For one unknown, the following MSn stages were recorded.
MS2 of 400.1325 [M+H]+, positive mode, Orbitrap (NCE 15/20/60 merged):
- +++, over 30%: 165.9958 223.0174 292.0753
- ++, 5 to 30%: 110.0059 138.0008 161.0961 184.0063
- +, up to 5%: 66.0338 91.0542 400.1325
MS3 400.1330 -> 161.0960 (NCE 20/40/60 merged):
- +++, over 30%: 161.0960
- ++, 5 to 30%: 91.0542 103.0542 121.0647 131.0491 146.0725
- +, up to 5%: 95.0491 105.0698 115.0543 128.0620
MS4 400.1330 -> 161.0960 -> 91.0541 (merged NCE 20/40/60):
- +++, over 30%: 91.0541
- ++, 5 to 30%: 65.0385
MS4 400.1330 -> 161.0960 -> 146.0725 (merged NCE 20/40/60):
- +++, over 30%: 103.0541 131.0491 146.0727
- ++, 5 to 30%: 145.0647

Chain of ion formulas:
C20H22N3O4S+ -(C9H9N3O3S)-> C11H13O+ -(C4H6O)-> C7H7+
C20H22N3O4S+ -(C9H9N3O3S)-> C11H13O+ -(CH3)-> C10H10O+
Question: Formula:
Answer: C20H21N3O4S
Question: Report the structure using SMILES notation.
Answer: COc1ccc(C2CCCN2C(=O)c2cc3c(=O)n(C)c(=O)n(C)c3s2)cc1
